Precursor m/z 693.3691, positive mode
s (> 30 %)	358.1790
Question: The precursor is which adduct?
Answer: [2M+Na]+
Question: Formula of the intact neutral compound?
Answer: C19H26FNO3
Question: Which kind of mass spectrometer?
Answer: Bruker timsTOF Pro 2
Question: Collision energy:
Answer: 40 eV
Question: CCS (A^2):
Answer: 269.0
